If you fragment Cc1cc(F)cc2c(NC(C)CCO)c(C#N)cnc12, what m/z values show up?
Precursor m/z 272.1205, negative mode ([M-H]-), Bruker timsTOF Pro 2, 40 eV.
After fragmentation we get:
30-100%: 200.0631 [C11H7FN3-] | 5-30%: 165.0456 [C11H5N2-]	199.0638	211.0550	226.0786 [C13H9FN3-] | 0-5%: 184.0300 [C10H3FN3-]	185.0525 [C11H6FN2-]
Ion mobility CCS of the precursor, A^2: 161.9
